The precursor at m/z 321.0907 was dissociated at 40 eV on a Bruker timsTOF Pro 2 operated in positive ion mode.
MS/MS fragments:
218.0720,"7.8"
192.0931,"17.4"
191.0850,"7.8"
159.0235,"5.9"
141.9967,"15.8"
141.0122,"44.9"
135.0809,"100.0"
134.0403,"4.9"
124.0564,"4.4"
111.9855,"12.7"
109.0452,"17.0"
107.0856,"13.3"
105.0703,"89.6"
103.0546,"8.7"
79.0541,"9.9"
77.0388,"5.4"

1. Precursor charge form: [M+H]+
2. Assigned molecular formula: C15H16N2O4S
3. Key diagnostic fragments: 77.0388 = phenyl
4. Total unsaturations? 9
5. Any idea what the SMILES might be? COc1ccc(C)cc1CC(=O)NCc1nc(C(=O)O)cs1
